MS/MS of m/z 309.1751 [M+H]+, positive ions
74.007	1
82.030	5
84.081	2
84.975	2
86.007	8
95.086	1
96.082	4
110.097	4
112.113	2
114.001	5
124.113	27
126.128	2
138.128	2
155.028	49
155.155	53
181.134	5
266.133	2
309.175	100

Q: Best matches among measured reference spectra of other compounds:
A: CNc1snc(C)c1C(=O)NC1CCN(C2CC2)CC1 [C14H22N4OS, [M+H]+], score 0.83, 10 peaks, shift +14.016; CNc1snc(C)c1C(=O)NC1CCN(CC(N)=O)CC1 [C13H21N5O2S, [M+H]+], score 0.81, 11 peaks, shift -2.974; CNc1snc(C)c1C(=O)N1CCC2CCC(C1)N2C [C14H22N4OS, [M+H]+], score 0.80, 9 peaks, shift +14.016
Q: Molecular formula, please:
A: C15H24N4OS
Q: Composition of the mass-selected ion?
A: C15H25N4OS+
Q: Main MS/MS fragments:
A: 181.134 C10H17N2O+, 155.155 C9H19N2+, 155.028 C6H7N2OS+, 124.113 C8H14N+, 82.030 C4H4NO+
Q: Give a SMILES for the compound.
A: CNc1snc(C)c1C(=O)N1CCCC1C1CCCN1C
Q: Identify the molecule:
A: N,3-dimethyl-4-{1'-methyl-[2,2'-bipyrrolidine]-1-carbonyl}-1,2-thiazol-5-amine
Q: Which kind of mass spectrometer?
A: Bruker timsTOF Pro 2
Q: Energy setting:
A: 20/40/60 eV combined
Q: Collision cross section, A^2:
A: 171.4
